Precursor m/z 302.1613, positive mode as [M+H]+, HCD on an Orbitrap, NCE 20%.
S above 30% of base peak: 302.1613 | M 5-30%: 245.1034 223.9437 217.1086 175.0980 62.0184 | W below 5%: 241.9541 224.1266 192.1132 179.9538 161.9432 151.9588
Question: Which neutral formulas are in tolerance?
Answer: C15H19N5O2 (+0.5 ppm), C15H27NOS2 (+2.0 ppm), C9H25Cl2N7 (-2.7 ppm), C10H19F4N5O (+4.8 ppm), C14H23NO6 (+4.9 ppm); 12 CHNOPSFCl formulas within 5 ppm
Question: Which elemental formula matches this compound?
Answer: C15H19N5O2
Question: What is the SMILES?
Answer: Cn1c(N2CCOC(C(=O)NC3CC3)C2)nc2cccnc21
